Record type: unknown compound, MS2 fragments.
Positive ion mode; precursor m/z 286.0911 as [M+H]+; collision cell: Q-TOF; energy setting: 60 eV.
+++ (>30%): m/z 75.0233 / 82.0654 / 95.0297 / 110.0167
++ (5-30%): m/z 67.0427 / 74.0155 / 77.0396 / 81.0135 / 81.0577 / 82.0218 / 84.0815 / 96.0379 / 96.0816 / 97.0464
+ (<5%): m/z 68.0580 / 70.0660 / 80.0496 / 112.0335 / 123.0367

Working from [M+H]+: M = 286.0911 - 1.0073 = 285.0838 Da.
Searched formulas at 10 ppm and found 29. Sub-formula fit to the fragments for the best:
C11H10F3N5O +0.3 ppm, 99%
C13H16FNO3S +1.2 ppm, 99%
C13H14ClF2N3 -2.1 ppm, 99%
C14H9F2N5 +4.3 ppm, 99%
Coverage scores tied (C13H16FNO3S, C14H9F2N5); formula set to C13H16FNO3S (+1.2 ppm, RDBE 6).
Taking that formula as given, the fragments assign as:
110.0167 C6H3FO+, loss of C7H14NO2S
96.0816 C6H10N+, loss of C7H7FO3S
96.0379 C6H5F+, loss of C7H12NO3S
95.0297 C6H4F+, loss of C7H13NO3S
82.0654 C5H8N+, loss of C8H9FO3S
82.0218 C5H3F+, loss of C8H14NO3S
81.0135 C5H2F+, loss of C8H15NO3S
75.0233 C6H3+, loss of C7H14FNO3S
74.0155 C6H2+, loss of C7H15FNO3S
Which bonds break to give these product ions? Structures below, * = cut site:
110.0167 *Oc1cc(*)ccc1F
96.0816 *N(C)C(C)(C)C#C
96.0379 *c1ccc(F)c(*)c1
95.0297 *c1ccc(F)c(*)c1
The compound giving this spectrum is 4-fluoro-3-methoxy-N-methyl-N-(2-methylbut-3-yn-2-yl)benzene-1-sulfonamide, C13H16FNO3S, SMILES C#CC(C)(C)N(C)S(=O)(=O)c1ccc(F)c(OC)c1.
